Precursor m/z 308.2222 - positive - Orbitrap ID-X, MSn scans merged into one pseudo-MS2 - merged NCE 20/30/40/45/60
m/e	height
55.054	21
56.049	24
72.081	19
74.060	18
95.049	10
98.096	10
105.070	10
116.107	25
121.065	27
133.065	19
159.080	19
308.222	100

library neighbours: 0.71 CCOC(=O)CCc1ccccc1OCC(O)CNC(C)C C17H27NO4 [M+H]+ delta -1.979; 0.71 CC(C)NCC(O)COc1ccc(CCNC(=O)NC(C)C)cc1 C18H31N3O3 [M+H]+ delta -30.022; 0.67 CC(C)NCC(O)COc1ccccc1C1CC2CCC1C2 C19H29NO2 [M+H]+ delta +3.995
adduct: [M+H]+
formula: C18H29NO3
precursor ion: C18H30NO3+
smiles: CC(C)NCC(O)COc1ccc(CCOCC2CC2)cc1
name: Levobetaxolol
